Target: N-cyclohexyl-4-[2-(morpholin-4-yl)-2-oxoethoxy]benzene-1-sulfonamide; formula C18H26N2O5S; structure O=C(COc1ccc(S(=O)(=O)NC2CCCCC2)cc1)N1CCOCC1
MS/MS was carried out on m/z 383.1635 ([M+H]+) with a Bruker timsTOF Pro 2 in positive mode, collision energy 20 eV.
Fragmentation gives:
128.071 4 C6H10NO2+
284.059 100 C12H14NO5S+
286.057 9
301.086 69 C12H17N2O5S+
303.085 6
383.163 20 C18H27N2O5S+
